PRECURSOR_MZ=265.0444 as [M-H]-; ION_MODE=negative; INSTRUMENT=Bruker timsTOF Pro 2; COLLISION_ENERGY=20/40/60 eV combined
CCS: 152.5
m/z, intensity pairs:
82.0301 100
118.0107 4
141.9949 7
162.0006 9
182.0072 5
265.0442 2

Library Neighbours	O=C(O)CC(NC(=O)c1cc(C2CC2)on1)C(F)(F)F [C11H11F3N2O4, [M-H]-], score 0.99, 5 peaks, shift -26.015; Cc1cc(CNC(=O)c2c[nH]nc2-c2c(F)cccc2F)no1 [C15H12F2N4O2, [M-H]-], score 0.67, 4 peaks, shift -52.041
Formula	C9H9F3N2O4
Fragments	182.0072 C5H3F3NO3-, 162.0006 C5H2F2NO3-, 141.9949 C5HFNO3-, 118.0107 C4H2F2NO-, 82.0301 C4H4NO-
Rdbe	5
Smiles	c1(C(=O)NC(CC(=O)O)C(F)(F)F)cc(C)on1
